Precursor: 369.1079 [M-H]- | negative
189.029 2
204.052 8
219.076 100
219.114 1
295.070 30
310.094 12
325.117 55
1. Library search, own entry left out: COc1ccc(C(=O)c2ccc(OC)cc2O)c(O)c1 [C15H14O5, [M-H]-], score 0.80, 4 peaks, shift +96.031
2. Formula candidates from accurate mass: C8H22F3N6O3PS (-3.3 ppm), C19H18N2O6 (-3.5 ppm), C15H14F4N6O (-3.6 ppm), C9H22ClF3N6O2S (-3.7 ppm), C10H20F2N8OS2 (-4.8 ppm); 66 CHNOPSFCl formulas within 5 ppm
3. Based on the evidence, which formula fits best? C19H18N2O6
4. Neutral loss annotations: CO2 (carbon dioxide) to 325.117
5. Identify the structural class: Carboxylic acids and derivatives
6. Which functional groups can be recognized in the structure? carboxylic acid, amide, phenol, methoxy, benzene ring, indole
7. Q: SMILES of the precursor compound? COc1ccc(OC)c2[nH]c(C(=O)NC(C(=O)O)c3ccc(O)cc3)cc12
8. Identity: (2R)-(((4,7-dimethoxy-1H-indol-2-yl)carbonyl)amino)(4-hydroxyphenyl)ethanoic acid
9. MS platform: Orbitrap ID-X
10. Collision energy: 20% (normalized)
